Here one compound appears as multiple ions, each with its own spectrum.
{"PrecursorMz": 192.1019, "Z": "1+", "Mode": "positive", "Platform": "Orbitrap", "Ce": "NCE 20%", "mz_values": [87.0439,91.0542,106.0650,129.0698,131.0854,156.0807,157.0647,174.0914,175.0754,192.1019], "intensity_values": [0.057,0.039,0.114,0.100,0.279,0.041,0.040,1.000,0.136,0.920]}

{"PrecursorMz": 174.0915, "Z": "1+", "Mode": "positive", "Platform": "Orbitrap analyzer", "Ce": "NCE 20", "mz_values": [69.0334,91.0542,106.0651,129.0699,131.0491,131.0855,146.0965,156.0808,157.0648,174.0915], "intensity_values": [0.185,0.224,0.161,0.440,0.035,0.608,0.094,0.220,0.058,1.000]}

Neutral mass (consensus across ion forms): 191.0946 from 192.1019 as [M+H]+; 191.0948 from 174.0915 as [M+H-H2O]+
formula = C11H13NO2
fragments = from the [M+H]+ precursor, 175.0754 C11H11O2+, 174.0914 C11H12NO+, 131.0854 C10H11+, 129.0698 C10H9+, 106.0650 C7H8N+
smiles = C1(c2ccccc2)NCCC1C(=O)O
